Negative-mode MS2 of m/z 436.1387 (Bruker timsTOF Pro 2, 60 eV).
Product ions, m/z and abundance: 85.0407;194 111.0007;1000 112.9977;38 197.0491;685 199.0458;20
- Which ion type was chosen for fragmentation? [M+HCOO]-
- Which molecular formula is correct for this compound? C18H22ClN5O3
- Deduced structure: O=C(NCCNC(=O)c1ccc(Cl)cc1)Nc1cnn(CC2CCCO2)c1
